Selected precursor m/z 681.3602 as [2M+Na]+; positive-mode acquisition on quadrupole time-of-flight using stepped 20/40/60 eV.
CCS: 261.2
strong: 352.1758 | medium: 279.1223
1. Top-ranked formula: C17H23N5O2
2. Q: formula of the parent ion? C34H46N10NaO4+
3. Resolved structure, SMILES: CNC(=O)CC1(O)CCCN(Cc2ncnn2-c2ccccc2)C1
4. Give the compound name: 2-{3-hydroxy-1-[(1-phenyl-1H-1,2,4-triazol-5-yl)methyl]piperidin-3-yl}-N-methylacetamide
